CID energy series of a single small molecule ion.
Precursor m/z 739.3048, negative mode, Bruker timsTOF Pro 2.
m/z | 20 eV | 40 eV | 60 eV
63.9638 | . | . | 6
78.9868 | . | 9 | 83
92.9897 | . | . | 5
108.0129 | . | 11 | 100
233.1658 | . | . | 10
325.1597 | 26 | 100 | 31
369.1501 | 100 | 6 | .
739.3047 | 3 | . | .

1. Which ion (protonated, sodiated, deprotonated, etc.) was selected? [2M-H]-
2. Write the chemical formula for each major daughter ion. 233.1658 C14H21N2O-, 108.0129 C2H6NO2S-, 78.9868 CH3O2S-
3. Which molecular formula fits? C17H26N2O5S
4. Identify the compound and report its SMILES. COc1cccc(C(C(=O)O)N2CCCC(CN(C)S(C)(=O)=O)C2)c1
